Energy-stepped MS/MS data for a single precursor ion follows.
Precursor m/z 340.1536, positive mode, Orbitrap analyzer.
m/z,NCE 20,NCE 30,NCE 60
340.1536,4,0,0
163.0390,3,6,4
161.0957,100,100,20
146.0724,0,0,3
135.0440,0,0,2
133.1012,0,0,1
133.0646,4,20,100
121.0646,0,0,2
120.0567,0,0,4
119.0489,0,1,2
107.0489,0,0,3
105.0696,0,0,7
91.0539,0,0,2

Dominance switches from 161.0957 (C11H13O+) to 133.0646 (C9H9O+) across the collision energy range.
{"adduct": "[M+H]+", "fragments": "161.0957 C11H13O+, 133.0646 C9H9O+", "formula": "C20H21NO4", "smiles": "COC(=O)c1ccc(C(=O)NC(C)Cc2ccc3c(c2)CCO3)cc1"}
